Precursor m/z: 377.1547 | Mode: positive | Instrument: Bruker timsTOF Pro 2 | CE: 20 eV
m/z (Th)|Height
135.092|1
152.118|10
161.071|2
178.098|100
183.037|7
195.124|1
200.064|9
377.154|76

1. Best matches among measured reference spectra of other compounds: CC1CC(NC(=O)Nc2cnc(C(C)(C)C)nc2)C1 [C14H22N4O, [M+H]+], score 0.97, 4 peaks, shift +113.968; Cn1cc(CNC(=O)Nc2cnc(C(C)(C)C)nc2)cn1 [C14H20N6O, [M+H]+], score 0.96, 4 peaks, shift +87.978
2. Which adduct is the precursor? [M+H]+
3. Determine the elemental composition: C19H22ClFN4O
4. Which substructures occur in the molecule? urea, benzene ring, piperidine, pyrazole, aryl fluoride, aryl chloride
5. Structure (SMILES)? O=C(NCC1(c2ccc(F)cc2Cl)CC1)N1CCCC(c2ccn[nH]2)C1
